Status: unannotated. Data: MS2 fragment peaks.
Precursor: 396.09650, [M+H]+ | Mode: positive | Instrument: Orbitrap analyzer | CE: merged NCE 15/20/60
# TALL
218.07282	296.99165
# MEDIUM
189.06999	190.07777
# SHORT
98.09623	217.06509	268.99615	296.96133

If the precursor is [M+H]+, then M = 396.09650 - 1.0073 = 395.0892 Da.
Elemental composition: C22H22BrNO, +1.9 ppm, RDBE 12.
My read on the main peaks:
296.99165 C16H10BrO+, loss of C6H13N
218.07282 C16H10O+, loss of C6H13BrN
217.06509 C16H9O+, loss of C6H14BrN
190.07777 C15H10+, loss of C7H13BrNO
189.06999 C15H9+, loss of C7H14BrNO
Fragment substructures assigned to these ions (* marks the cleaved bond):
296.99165 *C1C(=Cc2ccccc2)C(=O)c2ccc(Br)cc21
218.07282 *c1ccc2c(c1)C(*)C(=Cc1ccccc1)C2=O
217.06509 *c1ccc2c(c1)C(*)C(=Cc1ccccc1)C2=O
Spectrum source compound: O=C1C(=Cc2ccccc2)C(NC2CCCCC2)c2cc(Br)ccc21, C22H22BrNO.
